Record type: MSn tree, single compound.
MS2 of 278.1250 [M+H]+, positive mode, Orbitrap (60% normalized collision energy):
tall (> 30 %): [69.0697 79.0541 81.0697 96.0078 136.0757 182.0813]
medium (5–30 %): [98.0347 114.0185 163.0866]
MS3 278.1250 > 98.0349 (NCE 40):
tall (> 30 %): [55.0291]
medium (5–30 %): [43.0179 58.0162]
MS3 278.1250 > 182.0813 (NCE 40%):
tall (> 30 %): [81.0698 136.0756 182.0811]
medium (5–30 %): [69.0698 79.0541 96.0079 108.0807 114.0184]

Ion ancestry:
C12H16N5O3+ -(C9H12N2O2)-> C3H4N3O+
Question: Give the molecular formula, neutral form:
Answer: C12H15N5O3
Question: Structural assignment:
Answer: O=C(NCc1nc(=O)[nH][nH]1)c1coc(C2CCCC2)n1
Question: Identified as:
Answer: 2-cyclopentyl-N-[(5-oxo-4,5-dihydro-1H-1,2,4-triazol-3-yl)methyl]-1,3-oxazole-4-carboxamide
